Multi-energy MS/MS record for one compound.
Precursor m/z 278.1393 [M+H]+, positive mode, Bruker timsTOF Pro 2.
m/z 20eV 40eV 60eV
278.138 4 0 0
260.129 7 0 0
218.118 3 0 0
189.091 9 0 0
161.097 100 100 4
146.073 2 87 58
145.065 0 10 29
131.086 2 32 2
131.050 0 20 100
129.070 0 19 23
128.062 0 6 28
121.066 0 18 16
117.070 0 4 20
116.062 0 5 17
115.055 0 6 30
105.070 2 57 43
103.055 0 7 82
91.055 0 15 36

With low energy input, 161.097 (C11H13O+) is the prominent product ion; with high energy input, 131.050 (C9H7O+) is.
Molecular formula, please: C15H19NO4
Molecular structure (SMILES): O(C)c1cc(C2(C(=O)NCCC(=O)O)CC2)ccc1C
What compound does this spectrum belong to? 3-{[1-(3-methoxy-4-methylphenyl)cyclopropyl]formamido}propanoic acid
